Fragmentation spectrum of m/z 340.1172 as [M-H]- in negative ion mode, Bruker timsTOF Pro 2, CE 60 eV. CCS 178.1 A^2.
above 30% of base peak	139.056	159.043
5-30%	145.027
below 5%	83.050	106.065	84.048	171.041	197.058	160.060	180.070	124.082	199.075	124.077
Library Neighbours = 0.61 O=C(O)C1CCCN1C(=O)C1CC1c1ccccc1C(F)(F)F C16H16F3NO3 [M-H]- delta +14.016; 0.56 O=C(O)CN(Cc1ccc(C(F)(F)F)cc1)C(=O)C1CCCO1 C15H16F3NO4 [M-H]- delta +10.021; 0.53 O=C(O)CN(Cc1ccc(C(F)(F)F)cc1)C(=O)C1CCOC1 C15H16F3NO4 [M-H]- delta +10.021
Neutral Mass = 341.1239
Candidate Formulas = C13H24ClNO7 (+1.0 ppm), C17H18F3NO3 (+1.8 ppm), C11H19F3N5O2P (+4.8 ppm), C12H21F2N3O4S (+7.0 ppm), C17H24ClNO2S (+8.4 ppm); 59 CHNOPSFCl formulas within 10 ppm
Formula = C17H18F3NO3
Smiles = C1(c2cccc(C(F)(F)F)c2)CCCN(C(=O)C2(C(=O)O)CC2)C1
